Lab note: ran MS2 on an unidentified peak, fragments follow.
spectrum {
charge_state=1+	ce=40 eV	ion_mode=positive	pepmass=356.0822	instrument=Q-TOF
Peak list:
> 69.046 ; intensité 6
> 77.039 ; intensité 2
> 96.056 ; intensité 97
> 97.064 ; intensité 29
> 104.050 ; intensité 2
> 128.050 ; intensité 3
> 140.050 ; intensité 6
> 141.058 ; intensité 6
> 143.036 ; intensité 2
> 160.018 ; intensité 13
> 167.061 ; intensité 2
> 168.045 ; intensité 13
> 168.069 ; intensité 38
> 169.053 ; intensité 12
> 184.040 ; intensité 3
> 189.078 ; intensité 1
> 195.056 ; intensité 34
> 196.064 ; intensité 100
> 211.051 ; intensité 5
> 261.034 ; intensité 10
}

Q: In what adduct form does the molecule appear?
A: [M+H]+
Q: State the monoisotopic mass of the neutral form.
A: 355.0739
Q: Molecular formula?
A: C16H13N5O3S
Q: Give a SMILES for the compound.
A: Cn1nccc1NS(=O)(=O)c1cnc2onc(-c3ccccc3)c2c1
